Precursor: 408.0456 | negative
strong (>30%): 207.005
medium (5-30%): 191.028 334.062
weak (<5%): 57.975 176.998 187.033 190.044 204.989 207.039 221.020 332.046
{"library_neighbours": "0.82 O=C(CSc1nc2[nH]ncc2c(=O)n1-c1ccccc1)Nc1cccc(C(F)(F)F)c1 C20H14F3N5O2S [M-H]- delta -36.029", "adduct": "[M-H]-", "formula": "C18H14F3N3OS2", "smiles": "O=C(CSc1ncnc2sc3c(c12)CCC3)Nc1cccc(C(F)(F)F)c1", "instrument": "Orbitrap ID-X", "collision_energy": "60% (normalized)"}
